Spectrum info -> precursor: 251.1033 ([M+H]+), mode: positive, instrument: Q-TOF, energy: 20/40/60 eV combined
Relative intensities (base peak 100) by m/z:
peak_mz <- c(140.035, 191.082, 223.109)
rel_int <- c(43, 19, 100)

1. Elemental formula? C12H14N2O4
2. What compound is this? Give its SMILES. Cc1cc(CC(=O)NC2CC3(C(=O)O)CC23)no1
